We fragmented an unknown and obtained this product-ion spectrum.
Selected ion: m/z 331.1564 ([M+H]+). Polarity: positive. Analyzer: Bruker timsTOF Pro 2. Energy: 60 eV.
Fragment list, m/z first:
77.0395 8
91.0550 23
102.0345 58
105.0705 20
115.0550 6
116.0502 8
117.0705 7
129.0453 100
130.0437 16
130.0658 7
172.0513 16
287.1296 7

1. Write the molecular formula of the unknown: C20H18N4O
2. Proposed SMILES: n1c(=O)c(-c2ccc(C(C)(C)C)cc2)nn2cnc3ccccc3c12
3. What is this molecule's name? 3-(4-tert-butylphenyl)-2H-[1,2,4]triazino[2,3-c]quinazolin-2-one
